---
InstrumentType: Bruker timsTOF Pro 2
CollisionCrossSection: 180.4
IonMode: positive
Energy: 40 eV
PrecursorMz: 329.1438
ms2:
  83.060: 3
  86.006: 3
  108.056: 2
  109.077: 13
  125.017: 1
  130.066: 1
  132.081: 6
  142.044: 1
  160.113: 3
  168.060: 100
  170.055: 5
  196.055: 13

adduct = [M+H]+
neutral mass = 328.1358
formula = C17H20N4OS
smiles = Cc1cc(N)nc(SC(C)C(=O)N2CCc3ccccc3C2)n1
